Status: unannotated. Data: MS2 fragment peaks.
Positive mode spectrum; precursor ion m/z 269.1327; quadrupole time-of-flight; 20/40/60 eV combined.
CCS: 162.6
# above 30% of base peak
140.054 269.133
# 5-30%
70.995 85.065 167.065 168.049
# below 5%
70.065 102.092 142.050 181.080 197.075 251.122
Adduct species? [M+H]+. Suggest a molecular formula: C13H20N2O2S. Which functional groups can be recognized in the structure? amide; thiazole. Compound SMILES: CC(C)c1nc(CC(=O)NCC2CCOC2)cs1.
